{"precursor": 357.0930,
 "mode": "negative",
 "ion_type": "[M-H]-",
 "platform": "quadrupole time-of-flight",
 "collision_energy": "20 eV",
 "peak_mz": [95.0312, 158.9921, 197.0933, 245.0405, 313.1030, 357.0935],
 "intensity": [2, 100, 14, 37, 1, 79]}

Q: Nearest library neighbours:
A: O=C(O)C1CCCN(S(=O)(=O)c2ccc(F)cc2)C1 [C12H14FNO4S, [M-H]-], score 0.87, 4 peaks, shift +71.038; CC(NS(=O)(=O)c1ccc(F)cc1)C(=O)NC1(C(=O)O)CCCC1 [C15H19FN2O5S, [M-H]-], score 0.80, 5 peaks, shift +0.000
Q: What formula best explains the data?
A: C15H19FN2O5S
Q: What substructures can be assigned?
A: carboxylic acid, amide, sulfonamide, benzene ring, aryl fluoride
Q: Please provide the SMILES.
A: CC(NS(=O)(=O)c1ccc(F)cc1)C(=O)NC1(CC(=O)O)CCC1
